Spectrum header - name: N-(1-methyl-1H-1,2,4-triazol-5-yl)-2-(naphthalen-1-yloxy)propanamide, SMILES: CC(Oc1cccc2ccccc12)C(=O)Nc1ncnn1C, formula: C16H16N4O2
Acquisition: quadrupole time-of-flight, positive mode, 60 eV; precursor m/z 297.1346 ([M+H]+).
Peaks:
70.041 5
97.051 100
98.059 42
99.067 51
115.055 10
125.046 18
125.083 80
127.055 22
128.062 44
151.055 5
152.063 31
153.070 16
CCS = 165.3
